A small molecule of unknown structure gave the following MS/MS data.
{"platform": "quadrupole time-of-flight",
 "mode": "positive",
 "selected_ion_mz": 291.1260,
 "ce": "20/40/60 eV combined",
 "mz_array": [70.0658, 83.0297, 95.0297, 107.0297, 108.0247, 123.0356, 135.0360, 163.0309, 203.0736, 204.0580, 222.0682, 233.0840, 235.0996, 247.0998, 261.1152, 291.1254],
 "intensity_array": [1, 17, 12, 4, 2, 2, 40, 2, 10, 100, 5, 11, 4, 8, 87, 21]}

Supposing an [M+H]+ ion, M works out to 291.1260 - 1.0073 = 290.1187 Da.
Candidates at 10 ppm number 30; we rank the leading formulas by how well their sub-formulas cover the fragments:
C14H15FN4O2 +2.8 ppm, 100%
C15H19N2O2P +1.1 ppm, 89%
C9H18N6O3S +9.0 ppm, 88%
C11H16F2N4O3 -1.1 ppm, 76%
C17H14N4O +6.8 ppm, 75%
The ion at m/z 95.0297 discriminates the candidates: C14H15FN4O2 gives C6H4F+, while C15H19N2O2P offers no subformula.
Chosen: C14H15FN4O2. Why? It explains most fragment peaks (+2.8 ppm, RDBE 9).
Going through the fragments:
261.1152 C13H14FN4O+, loss of formaldehyde (CH2O)
233.0840 C11H10FN4O+, loss of C3H6O
204.0580 C10H7FN3O+, loss of C4H9NO
203.0736 C10H8FN4+, loss of C4H8O2
95.0297 C6H4F+, loss of C8H12N4O2
Hence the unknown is Cc1nc(C(=O)N2CCCOC2)nn1-c1ccc(F)cc1, corresponding to C14H15FN4O2.
